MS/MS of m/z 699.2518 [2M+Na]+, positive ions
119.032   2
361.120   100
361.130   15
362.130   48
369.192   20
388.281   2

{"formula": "C16H22N2O4S", "instrument": "Bruker timsTOF Pro 2", "collision_energy": "stepped 20/40/60 eV", "ccs": "248.2"}
